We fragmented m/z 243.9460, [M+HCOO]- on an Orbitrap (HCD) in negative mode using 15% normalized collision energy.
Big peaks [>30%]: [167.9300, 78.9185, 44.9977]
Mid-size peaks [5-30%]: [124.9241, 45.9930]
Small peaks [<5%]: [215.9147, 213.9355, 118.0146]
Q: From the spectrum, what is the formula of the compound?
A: C3H6BrNO4
Q: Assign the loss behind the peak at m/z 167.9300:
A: C2H4O3
Q: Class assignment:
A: Organic 1,3-dipolar compounds > Allyl-type 1,3-dipolar organic compounds > Organic nitro compounds
Q: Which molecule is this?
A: bronopol
Q: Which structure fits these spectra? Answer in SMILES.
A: O=[N+]([O-])C(Br)(CO)CO
